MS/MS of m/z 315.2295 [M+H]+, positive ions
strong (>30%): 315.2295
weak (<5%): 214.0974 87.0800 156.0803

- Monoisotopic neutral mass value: 314.2219
- Possible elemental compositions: C17H26N6 (+1.0 ppm), C14H27FN6O (-2.6 ppm), C16H30F4O (-3.4 ppm); 5 CHNOPSFCl formulas within 5 ppm
- MolecularFormula: C17H26N6
- How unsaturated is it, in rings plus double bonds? 8
- Assigned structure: CC(C)Cc1cc(N2CCC(Cc3nncn3C)CC2)ncn1
- Instrument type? Orbitrap ID-X
- Energy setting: NCE 20%
